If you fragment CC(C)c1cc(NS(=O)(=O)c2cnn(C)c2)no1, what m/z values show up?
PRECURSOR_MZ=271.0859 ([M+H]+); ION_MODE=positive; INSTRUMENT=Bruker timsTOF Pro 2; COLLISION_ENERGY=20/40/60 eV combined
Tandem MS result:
81.045 10 C4H5N2+
83.060 24 C4H7N2+
96.056 4
97.040 12
109.064 4
111.056 7 C5H7N2O+
120.056 4
135.067 4
137.081 10
145.007 85 C4H5N2O2S+
148.051 4
148.088 5
152.095 5
178.097 5
179.105 5
180.113 6
183.034 6 C6H7N4OS+
189.033 8 C6H9N2O3S+
205.109 12
271.087 100 C10H15N4O3S+
CCS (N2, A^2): 160.3
